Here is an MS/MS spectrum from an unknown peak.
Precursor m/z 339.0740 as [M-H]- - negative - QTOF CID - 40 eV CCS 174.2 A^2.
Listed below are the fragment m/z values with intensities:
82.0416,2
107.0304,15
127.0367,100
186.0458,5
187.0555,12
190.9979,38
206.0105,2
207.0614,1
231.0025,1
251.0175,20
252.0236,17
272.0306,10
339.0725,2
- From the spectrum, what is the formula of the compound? C14H14F2N4O2S
- Proposed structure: c1(S(=O)(=O)Nc2ccn(CCCC#N)n2)cc(F)c(C)cc1F
